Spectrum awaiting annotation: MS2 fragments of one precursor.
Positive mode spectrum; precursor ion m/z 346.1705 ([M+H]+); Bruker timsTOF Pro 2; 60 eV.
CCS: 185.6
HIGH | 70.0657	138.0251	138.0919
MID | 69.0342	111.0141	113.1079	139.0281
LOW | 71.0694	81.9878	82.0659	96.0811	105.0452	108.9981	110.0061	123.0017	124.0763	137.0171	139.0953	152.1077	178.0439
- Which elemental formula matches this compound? C17H23N5OS
- What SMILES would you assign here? Cn1cc(-c2csc(CN3CCC(NC(=O)C4CC4)CC3)n2)cn1
- Which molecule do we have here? N-(1-{[4-(1-methyl-1H-pyrazol-4-yl)-1,3-thiazol-2-yl]methyl}piperidin-4-yl)cyclopropanecarboxamide
